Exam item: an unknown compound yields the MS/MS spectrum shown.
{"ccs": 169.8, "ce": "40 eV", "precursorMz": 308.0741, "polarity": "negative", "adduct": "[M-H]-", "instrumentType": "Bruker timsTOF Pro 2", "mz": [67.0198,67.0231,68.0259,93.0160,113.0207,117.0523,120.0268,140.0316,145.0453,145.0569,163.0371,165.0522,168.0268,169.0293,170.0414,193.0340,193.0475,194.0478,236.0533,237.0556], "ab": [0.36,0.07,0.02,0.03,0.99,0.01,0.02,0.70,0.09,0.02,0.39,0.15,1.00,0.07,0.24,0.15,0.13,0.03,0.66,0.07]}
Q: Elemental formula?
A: C15H13F2NO4
Q: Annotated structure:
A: O=C(O)CCN(Cc1ccc(F)c(F)c1)C(=O)c1ccoc1
